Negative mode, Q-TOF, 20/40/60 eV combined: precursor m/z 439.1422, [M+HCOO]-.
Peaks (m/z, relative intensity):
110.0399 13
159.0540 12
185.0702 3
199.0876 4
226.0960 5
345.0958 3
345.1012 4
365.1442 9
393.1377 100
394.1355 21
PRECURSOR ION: C22H20FN4O5-
FORMULA: C21H19FN4O3
GROUPS: amide, lactam, benzene ring, aryl fluoride
SMILES: Cc1nnc(-c2cccc(C(=O)NC3CCCN(c4ccccc4F)C3=O)c2)o1
